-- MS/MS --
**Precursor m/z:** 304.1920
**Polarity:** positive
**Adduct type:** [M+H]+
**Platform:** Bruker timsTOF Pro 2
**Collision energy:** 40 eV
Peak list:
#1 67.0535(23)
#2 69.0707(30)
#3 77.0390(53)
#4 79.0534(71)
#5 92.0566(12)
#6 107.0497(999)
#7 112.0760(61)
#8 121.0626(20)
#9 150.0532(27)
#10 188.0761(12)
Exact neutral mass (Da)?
303.1834
To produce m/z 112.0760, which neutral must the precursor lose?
C12H16O2
Chemical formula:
C18H25NO3
Groups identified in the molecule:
amide, alcohol, benzene ring
What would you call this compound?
N-{[4-(cyclopentyloxy)phenyl]methyl}-2-cyclopropyl-2-hydroxypropanamide
Compound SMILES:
CC(O)(C(=O)NCc1ccc(OC2CCCC2)cc1)C1CC1
